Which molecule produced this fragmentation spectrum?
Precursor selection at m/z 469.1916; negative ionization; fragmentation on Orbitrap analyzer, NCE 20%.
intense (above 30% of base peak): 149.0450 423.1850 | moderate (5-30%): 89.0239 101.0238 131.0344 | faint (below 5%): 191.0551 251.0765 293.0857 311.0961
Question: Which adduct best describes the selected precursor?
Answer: [M+HCOO]-
Question: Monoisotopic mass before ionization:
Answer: 424.1945
Question: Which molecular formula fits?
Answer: C18H32O11
Question: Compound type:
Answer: Fatty Acyls / Fatty acyl glycosides
Question: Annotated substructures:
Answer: alcohol, glycoside
Question: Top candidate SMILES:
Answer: CC(=CCOC1OC(COC2OCC(O)(CO)C2O)C(O)C(O)C1O)C(C)(C)O
